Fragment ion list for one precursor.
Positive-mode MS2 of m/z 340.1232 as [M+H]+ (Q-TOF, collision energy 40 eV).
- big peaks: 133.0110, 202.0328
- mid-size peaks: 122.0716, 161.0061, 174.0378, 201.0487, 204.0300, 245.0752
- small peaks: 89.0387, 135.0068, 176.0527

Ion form [M+H]+; neutral M computed as 340.1232 - 1.0073 = 339.1159.
10 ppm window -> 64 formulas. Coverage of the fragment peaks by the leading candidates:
C17H17N5OS +1.6 ppm, 98%
C15H22N3O2PS -3.3 ppm, 100%
C16H22ClN3OS -3.8 ppm, 98%
C13H17N5O6 -5.8 ppm, 97%
C17H17N5OS or C15H22N3O2PS? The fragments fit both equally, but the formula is C17H17N5OS (+1.6 ppm, RDBE 12).
Sub-formulas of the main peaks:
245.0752 C13H13N2OS+, loss of C4H5N3
202.0328 C11H8NOS+, loss of C6H10N4
201.0487 C11H9N2S+, loss of C6H9N3O
174.0378 C10H8NS+, loss of C7H10N4O
122.0716 C6H8N3+, loss of C11H10N2OS
All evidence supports C17H17N5OS with the connectivity c1(C(=O)NCCNc2ncccn2)sc(C)nc1-c1ccccc1.
